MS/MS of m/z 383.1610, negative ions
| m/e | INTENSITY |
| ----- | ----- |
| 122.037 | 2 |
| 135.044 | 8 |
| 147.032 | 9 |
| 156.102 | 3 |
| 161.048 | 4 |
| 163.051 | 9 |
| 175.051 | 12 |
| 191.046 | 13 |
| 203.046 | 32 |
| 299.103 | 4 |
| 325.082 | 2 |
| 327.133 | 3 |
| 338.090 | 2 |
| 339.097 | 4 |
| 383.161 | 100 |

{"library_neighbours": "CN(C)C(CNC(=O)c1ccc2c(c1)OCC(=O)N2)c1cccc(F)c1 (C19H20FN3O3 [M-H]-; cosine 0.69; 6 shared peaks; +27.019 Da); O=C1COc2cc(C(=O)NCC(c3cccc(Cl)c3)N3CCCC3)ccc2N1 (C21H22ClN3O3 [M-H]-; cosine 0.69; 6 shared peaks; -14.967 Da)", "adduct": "[M-H]-", "formula": "C21H24N2O5", "fragments": "203.046 C10H7N2O3-; 191.046 C9H7N2O3-; 175.051 C9H7N2O2-; 163.051 C8H7N2O2-; 147.032 C8H5NO2-", "smiles": "CCOc1ccc(CCNC(=O)c2ccc3c(c2)OCC(=O)N3)cc1OCC", "name": "N-[2-(3,4-diethoxyphenyl)ethyl]-3-oxo-3,4-dihydro-2H-1,4-benzoxazine-7-carboxamide", "instrument": "Bruker timsTOF Pro 2", "collision_energy": "20/40/60 eV combined", "ccs": "203.0"}
